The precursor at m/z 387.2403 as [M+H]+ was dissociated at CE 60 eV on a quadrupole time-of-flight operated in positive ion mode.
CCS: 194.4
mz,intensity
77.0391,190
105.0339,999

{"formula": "C21H30N4O3", "rdbe": "9", "smiles": "CC(C)NC(=O)CN1CCN(C(=O)C2CCCN2C(=O)c2ccccc2)CC1"}
